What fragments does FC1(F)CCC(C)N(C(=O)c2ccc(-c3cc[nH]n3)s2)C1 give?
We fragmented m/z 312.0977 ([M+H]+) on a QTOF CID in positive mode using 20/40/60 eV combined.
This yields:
TALL [> 30 %]	177.013, 312.098 [C14H16F2N3OS+]
MEDIUM [5–30 %]	105.045, 121.011, 122.007, 149.016 [C7H5N2S+], 162.073 [C7H10F2NO+], 292.092 [C14H15FN3OS+]
SHORT [≤ 5 %]	77.040, 99.061 [C6H8F+]
CCS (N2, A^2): 167.7
